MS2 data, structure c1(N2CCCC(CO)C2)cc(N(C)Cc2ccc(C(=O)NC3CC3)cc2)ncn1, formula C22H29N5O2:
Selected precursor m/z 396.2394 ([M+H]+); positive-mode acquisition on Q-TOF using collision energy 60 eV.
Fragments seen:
[
90.0474, 54
91.0546, 68
118.0420, 67
119.0861, 97
127.0547, 33
128.0626, 81
129.0703, 100
130.0676, 34
131.0728, 42
146.0972, 97
149.0828, 44
163.0985, 56
191.1298, 72
211.0990, 63
221.1402, 98
225.1143, 43
]
CCS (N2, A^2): 199.8
